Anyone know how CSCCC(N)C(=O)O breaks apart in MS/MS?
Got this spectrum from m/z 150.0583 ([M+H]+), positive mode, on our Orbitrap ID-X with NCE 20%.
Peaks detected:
    56.049 [100] "C3H6N+"
    61.010 [34] "C2H5S+"
    74.023 [5] "C2H4NO2+"
    74.060 [7] "C3H8NO+"
    84.044 [3] "C4H6NO+"
    85.028 [2] "C4H5O2+"
    87.026 [9] "C4H7S+"
    102.055 [24] "C4H8NO2+"
    104.053 [84] "C4H10NS+"
    133.032 [57] "C5H9O2S+"
    150.058 [8] "C5H12NO2S+"
